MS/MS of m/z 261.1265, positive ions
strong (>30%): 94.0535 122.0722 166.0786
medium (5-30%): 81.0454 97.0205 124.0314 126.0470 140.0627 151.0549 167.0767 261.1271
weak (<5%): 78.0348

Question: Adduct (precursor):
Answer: [M+H]+
Question: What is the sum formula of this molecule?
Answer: C12H13FN6
Question: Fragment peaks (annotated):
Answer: 166.0786 C8H9FN3+, 140.0627 C6H7FN3+, 126.0470 C5H5FN3+, 124.0314 C5H3FN3+, 122.0722 C6H8N3+, 97.0205 C4H2FN2+, 81.0454 C4H5N2+
Question: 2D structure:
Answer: n1cc(N2CCN(c3ncc(F)cn3)CC2)ccn1
Question: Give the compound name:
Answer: 5-fluoro-2-[4-(pyridazin-4-yl)piperazin-1-yl]pyrimidine
Question: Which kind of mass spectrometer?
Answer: Bruker timsTOF Pro 2
Question: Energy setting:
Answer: 40 eV
Question: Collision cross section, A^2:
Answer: 159.3
